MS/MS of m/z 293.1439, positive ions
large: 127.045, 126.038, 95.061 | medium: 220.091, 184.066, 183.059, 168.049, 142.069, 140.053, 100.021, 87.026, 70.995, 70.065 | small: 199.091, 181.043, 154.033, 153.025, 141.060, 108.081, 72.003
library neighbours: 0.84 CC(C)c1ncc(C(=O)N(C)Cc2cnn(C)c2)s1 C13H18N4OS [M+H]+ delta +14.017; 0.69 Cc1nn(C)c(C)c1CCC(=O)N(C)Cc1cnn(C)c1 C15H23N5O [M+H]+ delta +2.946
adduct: [M+H]+
formula: C14H20N4OS
fragments: 127.045 C6H9NS+, 126.038 C6H8NS+, 95.061 C5H7N2+
groups: amide; pyrazole; thiazole
smiles: Cc1nc(C(C)C)sc1C(=O)N(C)Cc1cnn(C)c1
instrument: Bruker timsTOF Pro 2
collision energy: 60 eV
ccs: 170.4
